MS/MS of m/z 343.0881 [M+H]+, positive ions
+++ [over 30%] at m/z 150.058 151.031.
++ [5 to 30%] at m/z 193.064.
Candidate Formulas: C15H16ClF5O (-0.5 ppm), C14H11FN8S (-0.9 ppm), C15H19ClN2O3S (+1.0 ppm), C21H11FN2O2 (+1.1 ppm); 53 CHNOPSFCl formulas within 5 ppm
Formula: C15H19ClN2O3S
Fragments: 193.064 C6H13N2O3S+, 151.031 C9H8Cl+, 150.058 C5H12NO2S+
Smiles: O=C(NC1CCc2c(Cl)cccc21)N1CCCS(=O)(=O)CC1
Instrument: Orbitrap ID-X
Collision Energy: NCE 20
